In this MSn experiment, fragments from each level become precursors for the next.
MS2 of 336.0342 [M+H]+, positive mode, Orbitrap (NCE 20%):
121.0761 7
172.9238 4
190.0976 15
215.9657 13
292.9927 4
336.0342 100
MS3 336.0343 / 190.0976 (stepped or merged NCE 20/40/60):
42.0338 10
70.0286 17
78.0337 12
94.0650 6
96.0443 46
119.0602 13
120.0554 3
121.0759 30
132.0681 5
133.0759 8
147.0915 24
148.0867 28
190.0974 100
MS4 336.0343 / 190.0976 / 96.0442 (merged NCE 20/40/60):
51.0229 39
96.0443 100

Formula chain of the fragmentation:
C14H15BrN3O2+, minus C4H3BrO gives C10H12N3O+, minus C5H6N2 gives C5H6NO+
Q: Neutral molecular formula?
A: C14H14BrN3O2
Q: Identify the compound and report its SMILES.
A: O=C(c1ccc(Br)o1)N1CCN(c2ccccn2)CC1
Q: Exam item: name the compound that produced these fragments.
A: 1-(5-bromo-2-furoyl)-4-(2-pyridinyl)piperazine
